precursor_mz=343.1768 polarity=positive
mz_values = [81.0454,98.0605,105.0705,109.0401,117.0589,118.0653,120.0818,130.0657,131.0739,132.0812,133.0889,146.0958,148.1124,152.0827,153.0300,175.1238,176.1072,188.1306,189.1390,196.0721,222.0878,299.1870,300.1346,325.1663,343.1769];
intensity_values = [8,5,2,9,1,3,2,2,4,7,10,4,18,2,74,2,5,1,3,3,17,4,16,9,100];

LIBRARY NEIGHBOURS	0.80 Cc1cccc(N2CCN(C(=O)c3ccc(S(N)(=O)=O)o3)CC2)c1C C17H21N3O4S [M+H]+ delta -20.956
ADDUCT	[M+H]+
CANDIDATE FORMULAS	C18H22N4O3 (+1.0 ppm), C15H31FO3S2 (-1.0 ppm), C15H23FN4O4 (-2.4 ppm), C14H28ClFN2O4 (-7.7 ppm), C13H28F2N4S2 (-8.2 ppm); 49 CHNOPSFCl formulas within 10 ppm
FORMULA	C18H22N4O3
FRAGMENTS	222.0878 C10H12N3O3+, 153.0300 C6H5N2O3+, 148.1124 C10H14N+
SMILES	Cc1ccc(N2CCN(C(=O)c3cc(C(=O)O)nn3C)CC2)c(C)c1
NAME	5-[4-(2,4-dimethylphenyl)piperazine-1-carbonyl]-1-methyl-1H-pyrazole-3-carboxylic acid
INSTRUMENT	Bruker timsTOF Pro 2
COLLISION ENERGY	stepped 20/40/60 eV
CCS	192.0
